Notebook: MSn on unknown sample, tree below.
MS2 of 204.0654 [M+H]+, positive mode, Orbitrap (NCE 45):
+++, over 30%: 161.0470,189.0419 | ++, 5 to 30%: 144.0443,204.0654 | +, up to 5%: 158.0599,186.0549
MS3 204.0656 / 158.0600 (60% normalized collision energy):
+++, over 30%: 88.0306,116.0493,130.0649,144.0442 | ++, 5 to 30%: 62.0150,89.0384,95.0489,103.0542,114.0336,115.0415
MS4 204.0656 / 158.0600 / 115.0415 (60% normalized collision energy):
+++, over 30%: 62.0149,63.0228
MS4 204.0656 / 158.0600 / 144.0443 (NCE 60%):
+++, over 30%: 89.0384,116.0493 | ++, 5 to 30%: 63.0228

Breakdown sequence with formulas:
C11H10NO3+, minus CH2O2 gives C10H8NO+, minus C2H3O gives C8H5N+
C11H10NO3+, minus CH2O2 gives C10H8NO+, minus CH2 gives C9H6NO+
Question: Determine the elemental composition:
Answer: C11H9NO3
Question: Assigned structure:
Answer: COc1ccc(C(=O)O)c2cnccc12
Question: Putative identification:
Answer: 5-methoxyisoquinoline-8-carboxylic acid
